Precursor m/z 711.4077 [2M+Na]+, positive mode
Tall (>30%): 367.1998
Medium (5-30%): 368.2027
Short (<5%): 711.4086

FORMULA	C20H28N2O3
FRAGMENTS	367.1998 C20H28N2NaO3+
INSTRUMENT	Bruker timsTOF Pro 2
COLLISION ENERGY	20 eV
CCS	261.3
